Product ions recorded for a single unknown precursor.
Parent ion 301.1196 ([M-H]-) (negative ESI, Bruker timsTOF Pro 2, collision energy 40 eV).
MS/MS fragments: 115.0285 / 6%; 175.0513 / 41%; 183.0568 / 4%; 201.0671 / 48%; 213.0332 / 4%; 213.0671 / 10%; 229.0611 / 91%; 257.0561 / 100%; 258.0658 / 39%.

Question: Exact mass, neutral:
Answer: 302.1267
Question: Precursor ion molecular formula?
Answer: C16H17N2O4-
Question: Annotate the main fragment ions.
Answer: 258.0658 C13H10N2O4-, 257.0561 C13H9N2O4-, 229.0611 C12H9N2O3-, 213.0671 C12H9N2O2-, 115.0285 C7H3N2-
Question: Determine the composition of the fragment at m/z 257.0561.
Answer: C13H9N2O4-
Question: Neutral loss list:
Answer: C4H8O2 (C4H8O2) to 213.0671
Question: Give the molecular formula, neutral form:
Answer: C16H18N2O4
Question: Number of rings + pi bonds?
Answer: 9
Question: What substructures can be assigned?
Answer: amide; methoxy; benzene ring; pyridine
Question: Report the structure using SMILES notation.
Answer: CCOc1ccc(OC)cc1NC(=O)c1ccc(=O)n(C)c1
